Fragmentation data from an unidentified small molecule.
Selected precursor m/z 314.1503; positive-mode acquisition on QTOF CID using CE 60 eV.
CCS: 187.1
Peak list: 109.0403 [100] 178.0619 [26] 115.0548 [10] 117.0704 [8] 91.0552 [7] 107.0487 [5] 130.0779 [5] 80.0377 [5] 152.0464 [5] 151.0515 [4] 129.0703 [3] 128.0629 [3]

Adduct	[M+H]+
Neutral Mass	313.1426
Precursor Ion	C17H20N3O3+
Fragments	178.0619 C8H8N3O2+, 152.0464 C6H6N3O2+, 130.0779 C10H10+, 117.0704 C9H9+, 115.0548 C9H7+, 109.0403 C5H5N2O+, 91.0552 C7H7+, 80.0377 C4H4N2+
Formula	C17H19N3O3
Rdbe	10
Groups	carboxylic acid; amide; benzene ring; pyrazole
Smiles	Cn1nc(C(=O)O)cc1C(=O)NC1CC(C)(c2ccccc2)C1
Name	1-methyl-5-[(3-methyl-3-phenylcyclobutyl)carbamoyl]-1H-pyrazole-3-carboxylic acid
